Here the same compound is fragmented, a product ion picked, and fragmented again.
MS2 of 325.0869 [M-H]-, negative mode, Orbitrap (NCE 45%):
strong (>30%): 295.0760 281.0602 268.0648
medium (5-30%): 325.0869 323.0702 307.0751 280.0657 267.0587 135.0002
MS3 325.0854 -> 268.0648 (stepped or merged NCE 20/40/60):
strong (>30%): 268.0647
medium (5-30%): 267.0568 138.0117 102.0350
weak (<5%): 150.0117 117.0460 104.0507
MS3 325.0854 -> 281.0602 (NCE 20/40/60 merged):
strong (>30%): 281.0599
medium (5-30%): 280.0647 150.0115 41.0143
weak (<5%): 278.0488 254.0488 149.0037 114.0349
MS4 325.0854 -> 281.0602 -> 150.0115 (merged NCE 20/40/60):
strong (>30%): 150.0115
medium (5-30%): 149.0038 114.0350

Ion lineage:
C17H14ClN4O- -(C2H3NO)-> C15H11ClN3-
C17H14ClN4O- -(C2H4O)-> C15H10ClN4-
What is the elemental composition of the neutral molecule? C17H15ClN4O. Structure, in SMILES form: OCCNc1nc(-c2ccccc2)nnc1-c1ccc(Cl)cc1.
